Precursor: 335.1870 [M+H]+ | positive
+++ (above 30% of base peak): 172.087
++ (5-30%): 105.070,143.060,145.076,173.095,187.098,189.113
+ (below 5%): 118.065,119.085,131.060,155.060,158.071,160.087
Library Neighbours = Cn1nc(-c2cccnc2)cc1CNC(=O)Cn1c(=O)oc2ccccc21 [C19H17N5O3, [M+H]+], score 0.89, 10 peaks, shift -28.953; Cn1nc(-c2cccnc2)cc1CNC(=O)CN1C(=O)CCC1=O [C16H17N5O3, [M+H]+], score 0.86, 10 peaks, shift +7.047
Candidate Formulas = C12H24ClFN8 (+0.2 ppm), C20H22N4O (+1.1 ppm), C8H25F2N8O2P (-2.7 ppm), C18H27N2O2P (-3.9 ppm), C10H23FN10S (-4.4 ppm); 16 CHNOPSFCl formulas within 5 ppm
Formula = C20H22N4O
Groups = amide; benzene ring; pyridine; pyrazole
Smiles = Cc1ccccc1CCC(=O)NCc1ccc(-c2cnn(C)c2)nc1
Instrument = Orbitrap ID-X
Collision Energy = NCE 60
